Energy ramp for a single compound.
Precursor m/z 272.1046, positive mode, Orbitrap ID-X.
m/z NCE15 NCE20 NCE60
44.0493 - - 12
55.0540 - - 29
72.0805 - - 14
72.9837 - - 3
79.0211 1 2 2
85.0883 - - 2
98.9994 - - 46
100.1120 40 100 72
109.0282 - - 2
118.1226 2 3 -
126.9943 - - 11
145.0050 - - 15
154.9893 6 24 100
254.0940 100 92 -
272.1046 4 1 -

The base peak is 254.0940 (C13H17ClNO2+) when the collision energy is low and 154.9893 (C7H4ClO2+) when it is high.
1. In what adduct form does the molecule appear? [M+H]+
2. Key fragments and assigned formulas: 254.0940 C13H17ClNO2+, 154.9893 C7H4ClO2+, 126.9943 C6H4ClO+, 100.1120 C6H14N+, 98.9994 C5H4Cl+, 72.0805 C4H10N+, 55.0540 C4H7+, 44.0493 C2H6N+
3. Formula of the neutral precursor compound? C13H18ClNO3
4. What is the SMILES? CCN(CC(C)(C)O)C(=O)c1cc(Cl)ccc1O
